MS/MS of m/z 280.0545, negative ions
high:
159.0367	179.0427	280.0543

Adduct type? [M-H]-
Determine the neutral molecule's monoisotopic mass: 281.0612
Formula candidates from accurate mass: C12H9F2N3O3 (+2.1 ppm), C10H14F2NO4P (-3.8 ppm), C16H12NO2P (+4.3 ppm), C13H16NO2PS (-7.7 ppm), C7H15F3NO5P (-7.9 ppm); 40 CHNOPSFCl formulas within 10 ppm
Which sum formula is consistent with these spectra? C12H9F2N3O3
What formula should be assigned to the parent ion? C12H8F2N3O3-
Which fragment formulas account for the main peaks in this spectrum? 179.0427 C9H5F2N2-; 159.0367 C9H4FN2-
Anyone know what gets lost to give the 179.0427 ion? C3H3NO3
Write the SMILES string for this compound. O=C(O)CNC(=O)c1ccn(-c2c(F)cccc2F)n1
Which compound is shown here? 2-{[1-(2,6-difluorophenyl)-1H-pyrazol-3-yl]formamido}acetic acid
Which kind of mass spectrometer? Bruker timsTOF Pro 2
Which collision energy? 20 eV
Collision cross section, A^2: 172.3
